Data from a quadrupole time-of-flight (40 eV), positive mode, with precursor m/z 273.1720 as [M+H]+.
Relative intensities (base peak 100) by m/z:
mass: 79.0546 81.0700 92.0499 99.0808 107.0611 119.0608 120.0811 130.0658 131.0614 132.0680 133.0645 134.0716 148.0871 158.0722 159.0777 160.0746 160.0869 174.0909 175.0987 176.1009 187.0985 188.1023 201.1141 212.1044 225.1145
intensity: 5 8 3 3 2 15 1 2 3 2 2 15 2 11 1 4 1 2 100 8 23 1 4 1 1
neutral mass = 272.1637
formula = C15H20N4O
precursor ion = C15H21N4O+
smiles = c1ccc(NC2CCOCC2C)cc1-c1ncn(C)n1
